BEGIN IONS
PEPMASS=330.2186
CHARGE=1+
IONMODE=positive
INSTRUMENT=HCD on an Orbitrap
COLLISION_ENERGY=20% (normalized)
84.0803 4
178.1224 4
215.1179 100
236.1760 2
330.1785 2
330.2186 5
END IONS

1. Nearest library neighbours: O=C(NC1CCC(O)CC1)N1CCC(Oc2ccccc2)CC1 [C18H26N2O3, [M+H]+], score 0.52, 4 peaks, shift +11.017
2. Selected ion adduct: [M+H]+
3. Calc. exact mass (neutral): 329.2103
4. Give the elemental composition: C19H27N3O2
5. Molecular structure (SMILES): Cc1[nH]c2ccc(N(C)C)cc2c(=O)c1CN1CC(C)OC(C)C1
